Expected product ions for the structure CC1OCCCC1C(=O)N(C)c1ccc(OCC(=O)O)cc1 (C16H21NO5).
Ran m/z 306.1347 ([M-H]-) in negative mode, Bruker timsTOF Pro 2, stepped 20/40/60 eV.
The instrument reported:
78.0356 4
106.0305 6
134.0249 53
232.1350 3
233.1060 22
248.1294 100
306.1353 6
